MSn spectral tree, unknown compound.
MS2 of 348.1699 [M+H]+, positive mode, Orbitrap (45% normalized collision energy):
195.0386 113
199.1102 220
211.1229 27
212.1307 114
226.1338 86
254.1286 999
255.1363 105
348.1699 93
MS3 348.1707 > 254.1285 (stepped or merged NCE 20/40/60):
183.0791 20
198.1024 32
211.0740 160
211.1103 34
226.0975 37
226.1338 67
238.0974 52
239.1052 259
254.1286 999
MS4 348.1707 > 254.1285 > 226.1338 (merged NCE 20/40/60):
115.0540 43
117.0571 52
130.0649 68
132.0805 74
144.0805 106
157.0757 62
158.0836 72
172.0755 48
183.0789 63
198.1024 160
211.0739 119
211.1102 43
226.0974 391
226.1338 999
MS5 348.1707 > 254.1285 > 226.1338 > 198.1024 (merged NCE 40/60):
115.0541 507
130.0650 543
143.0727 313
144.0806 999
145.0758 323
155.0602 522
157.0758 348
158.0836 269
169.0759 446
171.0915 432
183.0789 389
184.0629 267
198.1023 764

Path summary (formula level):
C21H22N3O2+ -(C6H6O)-> C15H16N3O+ -(CO)-> C14H16N3+ -(C2H4)-> C12H12N3+
1. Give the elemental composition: C21H21N3O2
2. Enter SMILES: CC(Oc1ccccc1)C(=O)Nc1cccc(-c2cnc3n2CCC3)c1
